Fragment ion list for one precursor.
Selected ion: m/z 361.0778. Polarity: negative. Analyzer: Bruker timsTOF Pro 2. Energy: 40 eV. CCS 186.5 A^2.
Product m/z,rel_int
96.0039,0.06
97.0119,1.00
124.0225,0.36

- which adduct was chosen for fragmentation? [M-H]-
- What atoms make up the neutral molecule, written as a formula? C18H19ClN2O2S
- Report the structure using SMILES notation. C1COCCC1(NC(=O)c1scnc1C1CC1)c1ccc(Cl)cc1
